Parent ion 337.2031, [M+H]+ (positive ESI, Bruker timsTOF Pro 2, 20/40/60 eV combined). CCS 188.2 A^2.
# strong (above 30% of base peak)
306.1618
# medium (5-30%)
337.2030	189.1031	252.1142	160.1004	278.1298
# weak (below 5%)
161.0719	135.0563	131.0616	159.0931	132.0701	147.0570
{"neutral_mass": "336.1950", "precursor_ion": "C20H25N4O+", "fragments": "306.1618 C19H20N3O+; 278.1298 C17H16N3O+; 252.1142 C15H14N3O+; 189.1031 C11H13N2O+; 160.1004 C10H12N2+", "neutral_losses": "CH5N (methylamine) to 306.1618", "formula": "C20H24N4O", "rdbe": "11", "groups": "amide; secondary amine; aniline nitrogen; benzene ring; pyridine; piperidine", "smiles": "CNC1CCCN(c2ccc(C(=O)N3CCc4ccccc43)cn2)C1"}
